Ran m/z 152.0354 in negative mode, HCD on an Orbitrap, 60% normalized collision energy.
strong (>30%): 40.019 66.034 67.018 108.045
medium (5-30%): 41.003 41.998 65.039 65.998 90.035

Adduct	[M-H]-
Neutral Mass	153.0426
Precursor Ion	C7H6NO3-
Fragments	108.045 C6H6NO-, 90.035 C6H4N-, 65.039 C5H5-
Neutral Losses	CO2 (carbon dioxide) to 108.045
Formula	C7H7NO3
Rdbe	5
Class	Benzoic acids and derivatives
Groups	carboxylic acid; phenol; aniline nitrogen; benzene ring
Name	4-Aminosalicylic acid
Smiles	Nc1ccc(C(=O)O)c(O)c1
